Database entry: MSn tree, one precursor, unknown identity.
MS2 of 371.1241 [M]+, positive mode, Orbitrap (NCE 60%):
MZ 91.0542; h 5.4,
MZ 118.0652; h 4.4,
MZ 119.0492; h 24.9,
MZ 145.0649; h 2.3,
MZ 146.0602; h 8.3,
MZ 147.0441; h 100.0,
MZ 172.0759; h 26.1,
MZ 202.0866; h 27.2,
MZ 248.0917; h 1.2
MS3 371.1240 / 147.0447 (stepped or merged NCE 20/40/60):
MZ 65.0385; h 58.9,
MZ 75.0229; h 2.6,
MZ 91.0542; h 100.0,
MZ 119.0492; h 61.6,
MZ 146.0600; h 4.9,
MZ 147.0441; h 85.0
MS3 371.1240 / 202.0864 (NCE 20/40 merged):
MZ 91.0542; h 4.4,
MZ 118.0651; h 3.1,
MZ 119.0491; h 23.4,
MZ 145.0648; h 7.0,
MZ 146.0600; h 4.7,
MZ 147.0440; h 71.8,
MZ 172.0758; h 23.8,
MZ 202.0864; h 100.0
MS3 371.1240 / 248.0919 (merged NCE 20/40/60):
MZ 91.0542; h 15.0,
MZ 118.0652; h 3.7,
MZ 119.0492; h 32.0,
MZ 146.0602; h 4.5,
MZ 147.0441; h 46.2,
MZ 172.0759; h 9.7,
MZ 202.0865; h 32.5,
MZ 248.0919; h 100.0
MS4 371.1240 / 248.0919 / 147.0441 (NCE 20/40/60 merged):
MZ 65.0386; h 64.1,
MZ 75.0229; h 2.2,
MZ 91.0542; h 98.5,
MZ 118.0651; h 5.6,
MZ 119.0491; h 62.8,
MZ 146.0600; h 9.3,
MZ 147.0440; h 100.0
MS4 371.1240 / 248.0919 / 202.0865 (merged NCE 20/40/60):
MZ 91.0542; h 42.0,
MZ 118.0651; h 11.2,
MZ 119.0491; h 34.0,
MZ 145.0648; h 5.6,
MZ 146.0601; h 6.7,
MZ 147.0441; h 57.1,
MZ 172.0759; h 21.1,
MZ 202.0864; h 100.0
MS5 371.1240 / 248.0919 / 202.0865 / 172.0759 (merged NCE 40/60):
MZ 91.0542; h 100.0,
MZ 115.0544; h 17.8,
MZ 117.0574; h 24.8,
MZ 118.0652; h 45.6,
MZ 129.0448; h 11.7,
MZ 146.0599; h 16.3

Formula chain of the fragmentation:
C19H19N2O6+, minus C10H12N2O4 gives C9H7O2+
C19H19N2O6+, minus C7H7NO4 gives C12H12NO2+
C19H19N2O6+, minus C6H5NO2 gives C13H14NO4+, minus C4H7NO2 gives C9H7O2+
C19H19N2O6+, minus C6H5NO2 gives C13H14NO4+, minus CH2O2 gives C12H12NO2+, minus CH2O gives C11H10NO+
Write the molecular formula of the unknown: C19H19N2O6+
Connectivity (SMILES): N(C(=O)C=Cc1ccc(O)cc1)C(CC[n+]1cccc(C(=O)O)c1)C(=O)O
